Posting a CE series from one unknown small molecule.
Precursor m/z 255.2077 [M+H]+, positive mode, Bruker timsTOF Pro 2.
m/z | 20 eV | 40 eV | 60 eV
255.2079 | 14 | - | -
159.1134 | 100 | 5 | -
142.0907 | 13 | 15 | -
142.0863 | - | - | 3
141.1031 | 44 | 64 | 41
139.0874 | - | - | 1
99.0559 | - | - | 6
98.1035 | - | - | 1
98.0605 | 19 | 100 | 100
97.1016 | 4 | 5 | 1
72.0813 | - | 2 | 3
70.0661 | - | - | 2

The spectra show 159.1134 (C7H15N2O2+) as the strongest signal at low energy, with 98.0605 (C5H8NO+) taking its place at high energy.
Q: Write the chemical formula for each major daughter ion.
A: 159.1134 C7H15N2O2+, 141.1031 C7H13N2O+, 98.0605 C5H8NO+
Q: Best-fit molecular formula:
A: C14H26N2O2
Q: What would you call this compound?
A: N-{2-[(2-methylcyclohexyl)oxy]ethyl}pyrrolidine-1-carboxamide
Q: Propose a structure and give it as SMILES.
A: CC1CCCCC1OCCNC(=O)N1CCCC1
